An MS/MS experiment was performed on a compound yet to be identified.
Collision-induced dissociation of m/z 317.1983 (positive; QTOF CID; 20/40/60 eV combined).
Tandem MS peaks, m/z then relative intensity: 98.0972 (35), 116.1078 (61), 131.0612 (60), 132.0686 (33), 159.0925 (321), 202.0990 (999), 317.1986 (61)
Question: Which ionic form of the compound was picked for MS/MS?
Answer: [M+H]+
Question: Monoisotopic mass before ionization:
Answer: 316.1899
Question: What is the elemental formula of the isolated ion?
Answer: C17H25N4O2+
Question: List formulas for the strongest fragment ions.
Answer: 202.0990 C11H12N3O+, 159.0925 C10H11N2+, 132.0686 C8H8N2+, 131.0612 C8H7N2+, 116.1078 C6H14NO+, 98.0972 C6H12N+
Question: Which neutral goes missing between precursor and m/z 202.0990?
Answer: C6H13NO
Question: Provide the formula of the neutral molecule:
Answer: C17H24N4O2
Question: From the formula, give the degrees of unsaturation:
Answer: 8
Question: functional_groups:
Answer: alcohol; urea; benzene ring; piperidine; imidazole
Question: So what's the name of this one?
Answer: N-[3-(1H-1,3-benzodiazol-2-yl)propyl]-4-hydroxy-4-methylpiperidine-1-carboxamide
Question: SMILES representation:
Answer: CC1(O)CCN(C(=O)NCCCc2nc3ccccc3[nH]2)CC1
